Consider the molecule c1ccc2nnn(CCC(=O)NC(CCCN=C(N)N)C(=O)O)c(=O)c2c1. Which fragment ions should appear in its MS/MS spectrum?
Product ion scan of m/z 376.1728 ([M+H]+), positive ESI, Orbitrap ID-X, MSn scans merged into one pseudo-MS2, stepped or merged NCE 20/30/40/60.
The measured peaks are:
MODERATE (5-30%): 272.1354 201.0981 [C7H13N4O3+] 192.0654 150.0548 [C8H8NO2+] 146.0597 132.0441 130.0973 [C5H12N3O+] 115.0864 [C5H11N2O+] 114.1024 [C5H12N3+] 112.0867 [C5H10N3+] 72.0805 [C4H10N+] 65.0385 60.0554 [CH6N3+]
MAJOR (30-100%): 376.1725 [C16H22N7O4+] 121.0282 70.0649 [C4H8N+]
